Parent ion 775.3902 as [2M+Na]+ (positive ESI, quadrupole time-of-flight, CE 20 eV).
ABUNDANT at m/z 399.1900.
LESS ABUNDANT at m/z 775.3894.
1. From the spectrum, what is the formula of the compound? C20H28N2O5
2. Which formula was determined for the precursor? C40H56N4NaO10+
